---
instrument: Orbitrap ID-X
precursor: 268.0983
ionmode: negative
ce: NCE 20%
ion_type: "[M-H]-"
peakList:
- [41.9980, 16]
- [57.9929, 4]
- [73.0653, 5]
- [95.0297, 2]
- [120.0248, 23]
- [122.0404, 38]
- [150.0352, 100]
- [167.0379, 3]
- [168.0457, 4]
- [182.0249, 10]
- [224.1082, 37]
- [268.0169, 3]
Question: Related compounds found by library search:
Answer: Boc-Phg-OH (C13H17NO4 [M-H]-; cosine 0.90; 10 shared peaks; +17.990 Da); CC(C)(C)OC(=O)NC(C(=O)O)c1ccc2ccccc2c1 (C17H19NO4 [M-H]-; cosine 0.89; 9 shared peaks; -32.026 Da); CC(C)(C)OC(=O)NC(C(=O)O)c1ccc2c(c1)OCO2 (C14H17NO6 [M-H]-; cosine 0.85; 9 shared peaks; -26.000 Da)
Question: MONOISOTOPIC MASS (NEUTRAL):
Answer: 269.1063
Question: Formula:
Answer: C13H16FNO4
Question: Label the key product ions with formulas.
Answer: 224.1082 C12H15FNO2-, 122.0404 C7H5FN-, 120.0248 C7H3FN-, 73.0653 C4H9O-, 41.9980 CNO-
Question: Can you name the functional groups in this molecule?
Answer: carboxylic acid; carbamate; benzene ring; aryl fluoride
Question: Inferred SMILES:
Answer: CC(C)(C)OC(=O)NC(C(=O)O)c1cccc(F)c1
Question: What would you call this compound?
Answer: boc-(r)-2-amino-2-(3-fluorophenyl)acetic acid
